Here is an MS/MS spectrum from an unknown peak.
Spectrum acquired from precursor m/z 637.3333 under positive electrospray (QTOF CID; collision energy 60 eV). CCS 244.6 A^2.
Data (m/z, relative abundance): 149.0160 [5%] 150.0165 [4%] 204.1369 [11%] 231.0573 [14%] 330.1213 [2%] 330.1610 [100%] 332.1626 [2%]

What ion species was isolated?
[2M+Na]+
Base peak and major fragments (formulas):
330.1610 C16H25N3NaOS+; 231.0573 C10H12N2NaOS+; 204.1369 C11H19NNaO+
What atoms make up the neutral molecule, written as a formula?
C16H25N3OS
Total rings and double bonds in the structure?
6
Identify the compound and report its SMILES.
Cc1ccc(SC(C(=O)N2CCCCC2C)C(C)C)nn1
